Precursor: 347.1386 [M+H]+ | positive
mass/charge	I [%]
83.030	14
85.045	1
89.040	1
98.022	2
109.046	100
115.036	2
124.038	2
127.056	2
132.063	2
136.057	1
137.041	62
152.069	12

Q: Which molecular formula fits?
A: C16H18F4N2O2
Q: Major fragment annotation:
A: 152.069 C6H9F3N+
Q: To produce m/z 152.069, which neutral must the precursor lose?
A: C10H10FNO2
Q: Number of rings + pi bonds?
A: 7
Q: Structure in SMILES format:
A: CC(=O)N1CC(NC(=O)c2ccc(C)c(F)c2)CCC1C(F)(F)F
Q: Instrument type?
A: Bruker timsTOF Pro 2
Q: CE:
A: 60 eV
Q: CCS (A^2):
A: 174.2
